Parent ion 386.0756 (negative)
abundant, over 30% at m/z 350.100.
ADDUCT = [M+Cl]-
FORMULA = C13H19F2N3O4S
NAME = 2-(1-{[4-(difluoromethyl)-1,3-dimethyl-1H-pyrazol-5-yl]sulfonyl}piperidin-3-yl)acetic acid
SMILES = Cc1nn(C)c(S(=O)(=O)N2CCCC(CC(=O)O)C2)c1C(F)F
INSTRUMENT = Orbitrap ID-X
COLLISION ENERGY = 30% (normalized)
